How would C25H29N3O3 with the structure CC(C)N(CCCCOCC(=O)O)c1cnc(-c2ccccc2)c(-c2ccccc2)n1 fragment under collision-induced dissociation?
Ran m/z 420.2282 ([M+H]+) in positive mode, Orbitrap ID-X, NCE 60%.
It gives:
<peaks>
274.1366 37
260.1190 83
248.1197 47
233.1081 100
221.1078 34
103.0539 45
55.0541 84
</peaks>
